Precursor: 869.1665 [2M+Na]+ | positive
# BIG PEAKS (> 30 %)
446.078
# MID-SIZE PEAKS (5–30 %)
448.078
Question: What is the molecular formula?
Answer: C21H17N3O5S
Question: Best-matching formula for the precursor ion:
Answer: C42H34N6NaO10S2+
Question: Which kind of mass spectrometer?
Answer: Bruker timsTOF Pro 2
Question: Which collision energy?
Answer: 20 eV
Question: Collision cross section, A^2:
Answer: 277.3
